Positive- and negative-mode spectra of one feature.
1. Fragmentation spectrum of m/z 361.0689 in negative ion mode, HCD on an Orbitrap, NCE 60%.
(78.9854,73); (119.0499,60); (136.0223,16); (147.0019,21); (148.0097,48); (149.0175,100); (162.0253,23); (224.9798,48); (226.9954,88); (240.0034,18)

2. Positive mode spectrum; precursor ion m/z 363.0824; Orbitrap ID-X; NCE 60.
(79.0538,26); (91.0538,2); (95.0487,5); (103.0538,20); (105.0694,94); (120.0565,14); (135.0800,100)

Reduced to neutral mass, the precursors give 362.0762 from 361.0689 as [M-H]-; 362.0751 from 363.0824 as [M+H]+.
MolecularFormula: C17H18N2O3S2
For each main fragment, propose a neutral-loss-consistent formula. from the [M+H]+ precursor, 135.0800 C9H11O+; 120.0565 C8H8O+; 105.0694 C8H9+; 103.0538 C8H7+; 79.0538 C6H7+
Translate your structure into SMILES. COc1ccc(CCNc2nc3c(S(C)(=O)=O)cccc3s2)cc1
